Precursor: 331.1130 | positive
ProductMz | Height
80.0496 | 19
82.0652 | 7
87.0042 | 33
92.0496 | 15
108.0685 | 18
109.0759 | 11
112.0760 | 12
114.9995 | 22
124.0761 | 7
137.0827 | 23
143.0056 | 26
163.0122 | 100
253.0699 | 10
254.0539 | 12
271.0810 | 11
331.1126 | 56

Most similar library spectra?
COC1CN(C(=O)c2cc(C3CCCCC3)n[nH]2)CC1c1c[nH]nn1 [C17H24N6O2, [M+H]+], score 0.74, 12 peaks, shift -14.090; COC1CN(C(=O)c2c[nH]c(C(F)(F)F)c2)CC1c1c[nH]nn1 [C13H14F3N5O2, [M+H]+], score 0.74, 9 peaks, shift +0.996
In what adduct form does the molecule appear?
[M+H]+
MONOISOTOPIC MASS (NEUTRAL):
330.1052
Formula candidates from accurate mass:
C15H23O4PS (+0.8 ppm), C12H13F3N6O2 (+1.6 ppm), C14H19F5OS (-5.9 ppm), C14H16F2N2O5 (+9.1 ppm); 74 CHNOPSFCl formulas within 10 ppm
Neutral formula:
C12H13F3N6O2
SMILES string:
COC1CN(C(=O)c2cc(C(F)(F)F)n[nH]2)CC1c1c[nH]nn1
Instrument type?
Bruker timsTOF Pro 2
Which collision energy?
20/40/60 eV combined
Collision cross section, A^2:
170.6
